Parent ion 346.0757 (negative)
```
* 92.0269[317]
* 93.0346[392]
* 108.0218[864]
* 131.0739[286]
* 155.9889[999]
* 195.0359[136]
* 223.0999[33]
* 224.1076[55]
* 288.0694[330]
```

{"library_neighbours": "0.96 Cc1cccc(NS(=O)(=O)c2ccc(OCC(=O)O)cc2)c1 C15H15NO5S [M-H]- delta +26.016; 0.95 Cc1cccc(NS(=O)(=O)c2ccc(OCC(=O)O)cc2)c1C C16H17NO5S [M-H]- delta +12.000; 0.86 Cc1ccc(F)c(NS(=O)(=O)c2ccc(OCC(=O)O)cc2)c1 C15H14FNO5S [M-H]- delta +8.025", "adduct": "[M-H]-", "neutral_mass": "347.0827", "formula": "C17H17NO5S", "groups": "carboxylic acid; aniline nitrogen; sulfonamide; benzene ring", "smiles": "O=C(O)COc1ccc(S(=O)(=O)Nc2ccc3c(c2)CCC3)cc1", "instrument": "Bruker timsTOF Pro 2", "collision_energy": "40 eV", "ccs": "173.2"}
